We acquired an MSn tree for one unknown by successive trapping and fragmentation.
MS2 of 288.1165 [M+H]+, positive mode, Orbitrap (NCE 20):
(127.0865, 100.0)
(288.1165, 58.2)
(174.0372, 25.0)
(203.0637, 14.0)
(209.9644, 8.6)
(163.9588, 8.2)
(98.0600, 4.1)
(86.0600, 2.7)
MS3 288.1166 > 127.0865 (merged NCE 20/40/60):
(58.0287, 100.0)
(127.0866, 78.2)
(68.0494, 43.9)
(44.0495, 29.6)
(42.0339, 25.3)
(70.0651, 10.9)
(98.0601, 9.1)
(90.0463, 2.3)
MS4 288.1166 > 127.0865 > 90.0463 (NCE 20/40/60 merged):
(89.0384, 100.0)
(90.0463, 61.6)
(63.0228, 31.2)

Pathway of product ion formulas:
C15H18N3OS+ -(C9H7NS)-> C6H11N2O+
Question: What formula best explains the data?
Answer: C15H17N3OS
Question: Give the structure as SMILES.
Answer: CNC(=O)C1CN(Cc2nc(-c3ccccc3)cs2)C1
